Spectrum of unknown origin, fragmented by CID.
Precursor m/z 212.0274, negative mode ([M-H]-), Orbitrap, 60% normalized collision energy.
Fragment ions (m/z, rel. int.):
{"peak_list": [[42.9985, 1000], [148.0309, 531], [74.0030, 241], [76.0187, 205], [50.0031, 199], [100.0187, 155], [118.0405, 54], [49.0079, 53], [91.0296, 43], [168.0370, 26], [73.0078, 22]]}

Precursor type [M-H]-; M(neutral) = 212.0274 + 1.0073 = 213.0347 Da.
Within 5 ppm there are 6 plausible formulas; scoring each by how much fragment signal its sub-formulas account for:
C8H5F2N3O2 -1.4 ppm, 100%
C9H9FNO2P -3.8 ppm, 74%
C11H4FN3O +3.9 ppm, 97%
Annotation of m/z 118.0405 as C6H4N3- requires C8H5F2N3O2; C11H4FN3O cannot supply it.
Note: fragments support C8H5F2N3O2 best. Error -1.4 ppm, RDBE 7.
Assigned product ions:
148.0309 C7H3FN3-, loss of CHFO2
118.0405 C6H4N3-, loss of C2F2O2
Annotated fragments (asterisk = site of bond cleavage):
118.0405 *c1ccc2nnc(*)n2c1
With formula C8H5F2N3O2, the structure that explains the spectrum is O=C(O)c1ccc2nnc(C(F)F)n2c1.
